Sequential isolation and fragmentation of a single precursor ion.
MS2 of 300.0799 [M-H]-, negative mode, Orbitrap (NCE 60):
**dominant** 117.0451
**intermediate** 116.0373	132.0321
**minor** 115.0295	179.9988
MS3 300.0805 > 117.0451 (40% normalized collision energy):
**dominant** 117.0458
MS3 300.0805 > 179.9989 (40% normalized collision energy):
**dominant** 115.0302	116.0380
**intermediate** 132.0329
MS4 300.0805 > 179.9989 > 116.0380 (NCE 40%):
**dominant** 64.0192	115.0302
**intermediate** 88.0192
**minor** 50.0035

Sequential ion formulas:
C15H14N3O2S- -(C8H9NO2S)-> C7H5N2-
C15H14N3O2S- -(C8H10N)-> C7H4N2O2S- -(O2S)-> C7H4N2-
{"formula": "C15H15N3O2S", "smiles": "Cc1ccc(C)c(NS(=O)(=O)c2c[nH]c3ncccc23)c1"}
